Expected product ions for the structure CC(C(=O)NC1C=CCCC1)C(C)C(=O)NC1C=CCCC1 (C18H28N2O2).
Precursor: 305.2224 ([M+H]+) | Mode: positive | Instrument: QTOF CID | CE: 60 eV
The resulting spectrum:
77.0399; 201 "C6H5+"
79.0552; 829 "C6H7+"
81.0708; 1000 "C6H9+"
100.0764; 31 "C5H10NO+"
Ion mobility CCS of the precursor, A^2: 183.1
